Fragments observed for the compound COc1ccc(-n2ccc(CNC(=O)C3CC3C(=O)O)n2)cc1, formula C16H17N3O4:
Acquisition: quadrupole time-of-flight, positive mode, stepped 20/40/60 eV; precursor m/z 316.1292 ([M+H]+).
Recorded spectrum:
**over 30%** 187.087 [C11H11N2O+]
**5 to 30%** 156.069 [C10H8N2+]	143.061 [C9H7N2+]	316.134	172.063 [C10H8N2O+]	171.056 [C10H7N2O+]	144.068 [C6H10NO3+]	129.057	117.058	145.053	160.075
**up to 5%** 155.061 [C10H7N2+]	132.045	130.065	77.039 [C6H5+]	134.060
